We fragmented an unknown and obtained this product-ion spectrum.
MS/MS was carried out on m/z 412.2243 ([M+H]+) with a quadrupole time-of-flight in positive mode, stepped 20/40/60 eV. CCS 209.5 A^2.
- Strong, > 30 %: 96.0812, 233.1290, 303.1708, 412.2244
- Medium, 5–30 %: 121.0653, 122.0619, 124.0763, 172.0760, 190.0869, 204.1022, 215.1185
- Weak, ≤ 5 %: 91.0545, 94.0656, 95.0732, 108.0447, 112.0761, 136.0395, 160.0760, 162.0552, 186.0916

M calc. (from [M+H]+): 412.2243 - 1.0073 = 411.2170 Da
78 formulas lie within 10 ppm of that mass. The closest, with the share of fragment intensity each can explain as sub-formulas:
C20H30FN3O5 +0.2 ppm, 100%
C16H29N9O2S +1.3 ppm, 100%
C23H29N3O4 +3.0 ppm, 98%
C18H30ClN7O2 +5.0 ppm, 98%
C20H33N3O4S -5.2 ppm, 98%
Rather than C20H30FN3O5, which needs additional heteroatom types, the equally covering C23H29N3O4 is selected (+3.0 ppm, RDBE 11).
My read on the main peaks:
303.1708 C17H23N2O3+, loss of C6H7NO
233.1290 C13H17N2O2+, loss of C10H13NO2
215.1185 C13H15N2O+, loss of C10H15NO3
190.0869 C11H12NO2+, loss of C12H18N2O2
172.0760 C11H10NO+, loss of C12H20N2O3
124.0763 C7H10NO+, loss of C16H20N2O3
122.0619 C7H8NO+, loss of C16H22N2O3
121.0653 C8H9O+, loss of C15H21N3O3
96.0812 C6H10N+, loss of C17H20N2O4
In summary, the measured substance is COc1cccc(CN(C)C(=O)CN2CCC(C(=O)Nc3ccccc3O)CC2)c1, of composition C23H29N3O4.
